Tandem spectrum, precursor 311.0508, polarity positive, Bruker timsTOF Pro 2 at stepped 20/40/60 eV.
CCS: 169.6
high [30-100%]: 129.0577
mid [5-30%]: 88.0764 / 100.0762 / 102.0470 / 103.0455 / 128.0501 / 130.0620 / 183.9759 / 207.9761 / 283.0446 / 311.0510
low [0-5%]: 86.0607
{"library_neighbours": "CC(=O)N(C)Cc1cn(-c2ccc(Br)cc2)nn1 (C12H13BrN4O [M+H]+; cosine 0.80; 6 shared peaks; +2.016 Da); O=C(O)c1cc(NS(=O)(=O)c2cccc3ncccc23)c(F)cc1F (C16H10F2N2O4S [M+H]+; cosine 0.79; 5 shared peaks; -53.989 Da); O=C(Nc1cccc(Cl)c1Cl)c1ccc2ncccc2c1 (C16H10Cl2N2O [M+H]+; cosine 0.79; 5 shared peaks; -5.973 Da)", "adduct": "[M+H]+", "formula": "C12H15BrN4O", "fragments": "88.0764 C4H10NO+, 86.0607 C4H8NO+", "smiles": "CN(CCO)Cc1cn(-c2ccc(Br)cc2)nn1"}
